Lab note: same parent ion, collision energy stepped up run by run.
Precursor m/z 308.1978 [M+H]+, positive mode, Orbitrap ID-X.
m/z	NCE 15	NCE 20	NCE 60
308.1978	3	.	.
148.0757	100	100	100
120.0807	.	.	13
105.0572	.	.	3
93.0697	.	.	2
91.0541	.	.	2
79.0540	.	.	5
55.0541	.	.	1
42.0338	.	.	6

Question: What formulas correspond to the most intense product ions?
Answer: 148.0757 C9H10NO+, 120.0807 C8H10N+
Question: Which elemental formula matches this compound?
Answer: C16H25N3O3
Question: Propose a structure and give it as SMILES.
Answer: CN(C)c1ccc(C(=O)NCCCCCCC(=O)NO)cc1
